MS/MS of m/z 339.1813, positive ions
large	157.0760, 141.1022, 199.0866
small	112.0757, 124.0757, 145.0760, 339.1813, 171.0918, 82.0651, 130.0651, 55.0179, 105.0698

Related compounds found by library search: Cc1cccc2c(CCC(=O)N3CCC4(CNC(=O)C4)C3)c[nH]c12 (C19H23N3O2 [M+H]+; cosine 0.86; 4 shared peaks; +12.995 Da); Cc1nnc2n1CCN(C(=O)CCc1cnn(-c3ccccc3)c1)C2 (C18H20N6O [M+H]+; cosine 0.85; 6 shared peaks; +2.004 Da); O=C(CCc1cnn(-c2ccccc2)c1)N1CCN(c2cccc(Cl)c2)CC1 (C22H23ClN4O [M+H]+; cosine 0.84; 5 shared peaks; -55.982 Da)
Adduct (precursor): [M+H]+
Provide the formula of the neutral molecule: C19H22N4O2
Formula, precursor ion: C19H23N4O2+
Resolved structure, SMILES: n1cc(CCC(=O)N2CCC3(CNC(=O)C3)C2)cn1-c1ccccc1
Which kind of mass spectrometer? Orbitrap ID-X
Collision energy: 45% (normalized)
